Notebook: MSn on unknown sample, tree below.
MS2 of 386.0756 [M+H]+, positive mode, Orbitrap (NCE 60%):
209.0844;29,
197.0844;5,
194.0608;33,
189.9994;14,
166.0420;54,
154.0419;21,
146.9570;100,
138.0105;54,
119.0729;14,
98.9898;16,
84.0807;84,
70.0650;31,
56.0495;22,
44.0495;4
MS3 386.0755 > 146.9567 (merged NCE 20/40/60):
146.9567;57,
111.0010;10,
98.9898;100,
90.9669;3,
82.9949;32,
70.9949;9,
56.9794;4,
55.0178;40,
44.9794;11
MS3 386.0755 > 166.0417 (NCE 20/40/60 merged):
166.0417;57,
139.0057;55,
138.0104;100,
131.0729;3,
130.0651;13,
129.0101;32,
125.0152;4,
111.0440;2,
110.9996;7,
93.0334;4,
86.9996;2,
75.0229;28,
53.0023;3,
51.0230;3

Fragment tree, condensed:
C16H21ClN3O2S2+ -(C12H18ClN3)-> C4H3O2S2+
C16H21ClN3O2S2+ -(C7H12N2O2S2)-> C9H9ClN+
1. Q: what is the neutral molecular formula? C16H20ClN3O2S2
2. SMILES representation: N(CCN1CCN(c2ccc(Cl)cc2)CC1)S(=O)(=O)c1cccs1
